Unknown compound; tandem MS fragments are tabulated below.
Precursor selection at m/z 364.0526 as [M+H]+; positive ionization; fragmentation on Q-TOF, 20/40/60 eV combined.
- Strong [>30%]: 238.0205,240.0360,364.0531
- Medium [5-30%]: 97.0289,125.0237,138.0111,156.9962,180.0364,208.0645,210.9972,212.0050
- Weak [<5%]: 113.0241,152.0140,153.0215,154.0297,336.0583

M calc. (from [M+H]+): 364.0526 - 1.0073 = 363.0453 Da
Of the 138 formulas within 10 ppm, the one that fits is C16H14ClN3O3S (+2.4 ppm, RDBE 11).
Key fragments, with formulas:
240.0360 C10H11ClN3S+, loss of C6H4O3
238.0205 C10H9ClN3S+, loss of C6H6O3
212.0050 C8H7ClN3S+, loss of C8H8O3
208.0645 C10H11ClN3+, loss of C6H4O3S
156.9962 C6H5O3S+, loss of C10H10ClN3
125.0237 C6H5O3+, loss of C10H10ClN3S
97.0289 C5H5O2+, loss of C11H10ClN3OS
Annotated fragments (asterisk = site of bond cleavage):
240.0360 *Sc1nnc(-c2ccc(Cl)cc2)n1CC
238.0205 *Sc1nnc(-c2ccc(Cl)cc2)n1CC
212.0050 *Sc1nnc(-c2ccc(Cl)cc2)n1*
208.0645 *c1nnc(-c2ccc(Cl)cc2)n1CC
Correct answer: C(C)n1c(SCc2cc(=O)c(O)co2)nnc1-c1ccc(Cl)cc1 with formula C16H14ClN3O3S
